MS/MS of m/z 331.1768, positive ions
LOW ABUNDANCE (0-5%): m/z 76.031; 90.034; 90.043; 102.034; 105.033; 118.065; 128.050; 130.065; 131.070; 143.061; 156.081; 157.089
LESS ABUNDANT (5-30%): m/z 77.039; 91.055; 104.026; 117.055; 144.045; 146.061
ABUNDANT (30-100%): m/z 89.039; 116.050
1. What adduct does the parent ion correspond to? [M+H]+
2. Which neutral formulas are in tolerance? C9H24ClFN8O2 (+0.1 ppm), C17H22N4O3 (+1.0 ppm), C15H27N2O4P (-4.0 ppm), C11H24F2N4O5 (-5.9 ppm); 41 CHNOPSFCl formulas within 10 ppm
3. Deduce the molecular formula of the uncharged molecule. C17H22N4O3
4. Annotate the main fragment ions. 116.050 C8H6N+; 89.039 C7H5+; 77.039 C6H5+
5. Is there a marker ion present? 77.039 = phenyl
6. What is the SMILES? COCC1CN(C(=O)c2ccccc2-n2ccnn2)CC(C)(C)O1
7. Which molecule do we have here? 6-(methoxymethyl)-2,2-dimethyl-4-[2-(1H-1,2,3-triazol-1-yl)benzoyl]morpholine
8. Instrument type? Bruker timsTOF Pro 2
9. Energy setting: 60 eV
10. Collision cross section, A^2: 175.8
